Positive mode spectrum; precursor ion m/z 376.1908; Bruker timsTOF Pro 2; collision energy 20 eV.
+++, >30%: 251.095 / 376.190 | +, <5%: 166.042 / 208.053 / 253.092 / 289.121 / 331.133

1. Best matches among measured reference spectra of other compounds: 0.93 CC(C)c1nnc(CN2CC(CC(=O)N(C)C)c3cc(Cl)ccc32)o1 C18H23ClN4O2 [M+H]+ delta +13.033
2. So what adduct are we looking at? [M+H]+
3. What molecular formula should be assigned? C19H26ClN5O
4. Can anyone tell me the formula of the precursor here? C19H27ClN5O+
5. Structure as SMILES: CC(C)Cn1ncnc1CN1CC(CC(=O)N(C)C)c2cc(Cl)ccc21
